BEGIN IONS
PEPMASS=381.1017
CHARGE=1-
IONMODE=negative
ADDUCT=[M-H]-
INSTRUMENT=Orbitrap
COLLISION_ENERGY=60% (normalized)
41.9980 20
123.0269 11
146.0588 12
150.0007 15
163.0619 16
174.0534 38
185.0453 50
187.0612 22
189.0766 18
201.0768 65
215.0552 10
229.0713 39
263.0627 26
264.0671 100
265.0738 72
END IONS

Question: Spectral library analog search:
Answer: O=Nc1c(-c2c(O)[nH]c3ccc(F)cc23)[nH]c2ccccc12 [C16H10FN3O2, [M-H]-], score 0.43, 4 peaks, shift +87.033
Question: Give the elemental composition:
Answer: C19H18N4O3S
Question: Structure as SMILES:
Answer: CSc1ccccc1C(=O)Nc1nn(C)c2c1C(c1ccco1)CC(=O)N2
